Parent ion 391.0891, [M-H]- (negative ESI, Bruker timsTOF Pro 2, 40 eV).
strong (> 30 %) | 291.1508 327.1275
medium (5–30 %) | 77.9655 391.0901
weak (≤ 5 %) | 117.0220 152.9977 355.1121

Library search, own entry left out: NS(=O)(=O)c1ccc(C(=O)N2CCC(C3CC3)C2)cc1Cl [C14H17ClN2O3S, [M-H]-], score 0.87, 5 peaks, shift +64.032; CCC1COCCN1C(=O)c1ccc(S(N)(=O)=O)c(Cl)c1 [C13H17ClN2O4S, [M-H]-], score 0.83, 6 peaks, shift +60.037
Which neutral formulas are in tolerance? C19H21ClN2O3S (+0.6 ppm), C13H16F3N6O3P (-2.5 ppm), C15H14F2N8OS (-4.0 ppm); 187 CHNOPSFCl formulas within 10 ppm
Neutral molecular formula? C19H21ClN2O3S
Looking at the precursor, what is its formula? C19H20ClN2O3S-
What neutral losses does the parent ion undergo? ClH (hydrogen chloride) to 355.1121
What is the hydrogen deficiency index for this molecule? 10
What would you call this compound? 2-chloro-4-[4-(2-methylphenyl)piperidine-1-carbonyl]benzene-1-sulfonamide
Canonical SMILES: C(=O)(c1ccc(S(N)(=O)=O)c(Cl)c1)N1CCC(c2ccccc2C)CC1
